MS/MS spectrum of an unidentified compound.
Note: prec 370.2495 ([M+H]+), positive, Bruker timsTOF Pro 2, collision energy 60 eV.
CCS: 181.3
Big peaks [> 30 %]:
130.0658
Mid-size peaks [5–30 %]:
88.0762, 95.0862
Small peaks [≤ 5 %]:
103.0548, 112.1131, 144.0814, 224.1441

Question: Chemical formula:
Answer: C22H31N3O2
Question: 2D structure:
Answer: O=C(CCc1c[nH]c2ccccc12)NCC1(N2CCOCC2)CCCCC1
